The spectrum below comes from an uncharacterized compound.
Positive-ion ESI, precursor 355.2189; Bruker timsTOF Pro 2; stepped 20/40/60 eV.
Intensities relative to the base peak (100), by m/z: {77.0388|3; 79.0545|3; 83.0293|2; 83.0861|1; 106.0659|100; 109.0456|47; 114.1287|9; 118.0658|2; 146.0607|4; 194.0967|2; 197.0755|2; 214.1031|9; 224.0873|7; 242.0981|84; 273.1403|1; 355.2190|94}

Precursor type [M+H]+; M(neutral) = 355.2189 - 1.0073 = 354.2116 Da.
There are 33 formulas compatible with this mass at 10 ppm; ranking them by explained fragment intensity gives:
C22H27FN2O +2.5 ppm, 100%
C15H24F2N8 +6.8 ppm, 94%
C17H30N4O2S +7.6 ppm, 82%
C14H26N8O3 -3.3 ppm, 81%
The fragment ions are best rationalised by C22H27FN2O (delta +2.5 ppm, RDBE 10).
Top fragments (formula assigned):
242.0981 C15H13FNO+, loss of C7H15N
224.0873 C15H11FN+, loss of C7H17NO
214.1031 C14H13FN+, loss of C8H15NO
146.0607 C9H8NO+, loss of C13H20FN
114.1287 C7H16N+, loss of C15H12FNO
109.0456 C7H6F+, loss of C15H22N2O; fluorobenzyl
79.0545 C6H7+, loss of C16H21FN2O
77.0388 C6H5+, loss of C16H23FN2O; phenyl
Conclusion: N-(2-{[cyclohexyl(methyl)amino]methyl}phenyl)-2-(2-fluorophenyl)acetamide, C22H27FN2O, CN(Cc1ccccc1NC(=O)Cc1ccccc1F)C1CCCCC1.
